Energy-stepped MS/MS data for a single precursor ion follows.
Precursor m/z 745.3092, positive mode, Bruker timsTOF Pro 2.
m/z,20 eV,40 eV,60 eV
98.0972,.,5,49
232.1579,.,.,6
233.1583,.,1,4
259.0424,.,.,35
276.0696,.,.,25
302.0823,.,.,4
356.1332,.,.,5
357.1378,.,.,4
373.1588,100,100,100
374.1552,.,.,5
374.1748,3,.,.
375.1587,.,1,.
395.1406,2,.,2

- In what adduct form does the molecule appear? [2M+H]+
- Fragment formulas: 276.0696 C14H14NO3S+; 259.0424 C14H11O3S+; 98.0972 C6H12N+
- Elemental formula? C20H24N2O3S
- Structure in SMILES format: CC1CC(NC(=O)c2cccc(CS(=O)(=O)c3ccccc3)c2)CCN1
